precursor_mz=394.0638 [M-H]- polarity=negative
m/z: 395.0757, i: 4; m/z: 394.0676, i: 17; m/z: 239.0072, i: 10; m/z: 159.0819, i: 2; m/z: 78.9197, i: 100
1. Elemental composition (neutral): C18H22BrNO4
2. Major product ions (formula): 239.0072 C11H12BrO-; 78.9197 Br-
3. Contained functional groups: carboxylic acid; amide; benzene ring; piperidine; aryl bromide
4. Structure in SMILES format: O=C(O)C1CCN(C(=O)C2(c3ccc(Br)cc3)CCOCC2)CC1
5. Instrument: Bruker timsTOF Pro 2
6. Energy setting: 40 eV
7. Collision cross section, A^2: 191.6
